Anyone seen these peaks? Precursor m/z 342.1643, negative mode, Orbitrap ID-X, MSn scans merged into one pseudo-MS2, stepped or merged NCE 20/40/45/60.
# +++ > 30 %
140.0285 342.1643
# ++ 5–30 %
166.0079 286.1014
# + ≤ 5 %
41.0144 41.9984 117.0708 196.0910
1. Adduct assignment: [M-H]-
2. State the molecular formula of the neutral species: C19H25N3OS
3. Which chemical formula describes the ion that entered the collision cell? C19H24N3OS-
4. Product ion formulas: 286.1014 C15H16N3OS-, 166.0079 C6H4N3OS-, 140.0285 C5H6N3S-, 41.9984 CNO-
5. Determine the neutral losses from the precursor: C4H8 (butene) to 286.1014
6. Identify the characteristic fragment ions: 41.9984 = cyanate
7. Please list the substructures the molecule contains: amide, thioether, benzene ring, pyrazole
8. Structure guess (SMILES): c1ccc(C(CC)C(=O)Nc2c3c(nn2C(C)(C)C)CSC3)cc1
